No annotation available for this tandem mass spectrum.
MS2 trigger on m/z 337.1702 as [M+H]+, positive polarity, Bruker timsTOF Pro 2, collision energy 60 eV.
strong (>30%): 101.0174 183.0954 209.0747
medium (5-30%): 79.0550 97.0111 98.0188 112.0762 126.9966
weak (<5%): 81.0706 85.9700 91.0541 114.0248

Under [M+H]+, neutral M equals 337.1702 - 1.0073 = 336.1629 Da.
Note: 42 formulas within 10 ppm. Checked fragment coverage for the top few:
C16H24N4O2S +2.8 ppm, 100%
C11H25ClN8S +5.3 ppm, 95%
C9H21FN10OS +7.3 ppm, 100%
Parsimony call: C16H24N4O2S (+2.8 ppm, RDBE 7) beats C9H21FN10OS, which covers the fragments equally but needs more heteroatom kinds.
Proposed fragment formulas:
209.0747 C10H13N2OS+, loss of C6H12N2O
183.0954 C9H15N2S+, loss of C7H10N2O2
126.9966 C4H3N2OS+, loss of C12H22N2O
114.0248 C4H6N2S+, loss of C12H19N2O2
112.0762 C6H10NO+, loss of C10H15N3OS
101.0174 C3H5N2S+, loss of C13H20N2O2
81.0706 C6H9+, loss of C10H16N4O2S
79.0550 C6H7+, loss of C10H18N4O2S
Record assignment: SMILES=NC(=O)CC1CC(NC(=O)Nc2ncc(C3CCCCC3)s2)C1; formula=C16H24N4O2S
